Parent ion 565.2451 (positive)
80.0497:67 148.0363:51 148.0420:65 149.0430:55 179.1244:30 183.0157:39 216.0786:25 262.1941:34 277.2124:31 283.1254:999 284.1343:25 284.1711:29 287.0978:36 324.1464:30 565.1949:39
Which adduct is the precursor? [2M+H]+. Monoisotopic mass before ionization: 282.1180. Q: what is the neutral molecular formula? C14H16F2N2O2. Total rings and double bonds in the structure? 7. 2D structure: CC1(CC(F)F)CN(C(=O)c2cccc(C(N)=O)c2)C1. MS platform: Bruker timsTOF Pro 2. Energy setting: 20/40/60 eV combined. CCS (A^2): 227.7.
